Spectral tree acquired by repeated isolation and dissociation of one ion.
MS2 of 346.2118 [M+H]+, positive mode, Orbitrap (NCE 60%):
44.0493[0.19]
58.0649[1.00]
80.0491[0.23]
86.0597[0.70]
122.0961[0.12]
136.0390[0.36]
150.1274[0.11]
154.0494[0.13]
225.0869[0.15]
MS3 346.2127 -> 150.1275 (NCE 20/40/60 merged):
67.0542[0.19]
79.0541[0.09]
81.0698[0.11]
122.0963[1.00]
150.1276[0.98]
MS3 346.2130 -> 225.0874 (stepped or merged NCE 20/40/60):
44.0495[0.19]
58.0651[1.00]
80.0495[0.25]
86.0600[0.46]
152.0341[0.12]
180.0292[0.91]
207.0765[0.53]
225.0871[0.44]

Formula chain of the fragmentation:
C19H28N3O3+ -(C9H12N2O3)-> C10H16N+
{"formula": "C19H27N3O3", "smiles": "CN(C)C(=O)Cn1cccc(C(=O)N2CCCC(C3CCC3)C2)c1=O"}
